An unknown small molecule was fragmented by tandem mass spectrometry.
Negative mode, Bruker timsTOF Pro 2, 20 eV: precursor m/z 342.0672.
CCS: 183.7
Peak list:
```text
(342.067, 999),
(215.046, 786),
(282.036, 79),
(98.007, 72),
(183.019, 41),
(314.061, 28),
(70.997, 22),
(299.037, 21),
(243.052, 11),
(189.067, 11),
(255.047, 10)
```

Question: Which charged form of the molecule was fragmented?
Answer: [M-H]-
Question: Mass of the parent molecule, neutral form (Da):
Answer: 343.0739
Question: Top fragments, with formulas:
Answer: 183.019 C10H3N2O2-; 98.007 C4H4NS-
Question: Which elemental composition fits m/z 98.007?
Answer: C4H4NS-
Question: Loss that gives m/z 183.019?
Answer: C5H9N3OS
Question: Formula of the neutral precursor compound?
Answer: C15H13N5O3S
Question: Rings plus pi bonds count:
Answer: 12
Question: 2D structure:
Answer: c1(C(=O)Nc2cccc(-n3cc(C(=O)OC)nn3)c2)scnc1C
